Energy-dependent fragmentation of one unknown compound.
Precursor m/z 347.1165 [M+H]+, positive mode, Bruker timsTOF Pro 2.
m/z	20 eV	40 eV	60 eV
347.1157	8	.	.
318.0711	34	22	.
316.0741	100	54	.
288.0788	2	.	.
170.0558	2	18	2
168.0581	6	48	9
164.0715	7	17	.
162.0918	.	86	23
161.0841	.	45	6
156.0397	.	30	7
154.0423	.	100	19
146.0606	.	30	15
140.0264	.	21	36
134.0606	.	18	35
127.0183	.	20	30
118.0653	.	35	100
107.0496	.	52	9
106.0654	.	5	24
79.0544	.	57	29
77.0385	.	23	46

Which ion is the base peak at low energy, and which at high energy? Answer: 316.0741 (C17H15ClNO3+) and 118.0653 (C8H8N+), respectively.
Key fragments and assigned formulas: 316.0741 C17H15ClNO3+, 168.0581 C9H11ClN+, 164.0715 C9H10NO2+, 162.0918 C10H12NO+, 154.0423 C8H9ClN+, 146.0606 C9H8NO+, 140.0264 C7H7ClN+, 134.0606 C8H8NO+. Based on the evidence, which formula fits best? C18H19ClN2O3. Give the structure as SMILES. CCN(C(=O)COc1cccc(C(=O)NC)c1)c1ccccc1Cl.
